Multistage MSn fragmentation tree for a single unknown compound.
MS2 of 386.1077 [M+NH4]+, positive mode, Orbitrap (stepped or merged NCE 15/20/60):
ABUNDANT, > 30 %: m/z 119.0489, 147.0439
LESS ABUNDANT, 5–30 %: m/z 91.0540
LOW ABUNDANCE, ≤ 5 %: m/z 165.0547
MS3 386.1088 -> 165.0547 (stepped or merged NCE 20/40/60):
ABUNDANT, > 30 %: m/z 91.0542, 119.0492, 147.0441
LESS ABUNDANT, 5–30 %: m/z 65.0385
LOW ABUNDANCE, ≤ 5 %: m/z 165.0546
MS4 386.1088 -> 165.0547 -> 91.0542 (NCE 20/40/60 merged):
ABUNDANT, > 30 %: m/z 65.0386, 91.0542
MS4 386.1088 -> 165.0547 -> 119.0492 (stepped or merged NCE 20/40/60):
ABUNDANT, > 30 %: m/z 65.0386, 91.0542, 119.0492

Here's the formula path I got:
C16H20NO10+ -(C7H11NO7)-> C9H9O3+ -(C2H2O3)-> C7H7+
C16H20NO10+ -(C7H11NO7)-> C9H9O3+ -(CH2O2)-> C8H7O+
1. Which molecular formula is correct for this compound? C16H16O10
2. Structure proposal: COC(=O)C(O)(CC(=O)O)C(OC(=O)C=Cc1ccc(O)cc1)C(=O)O
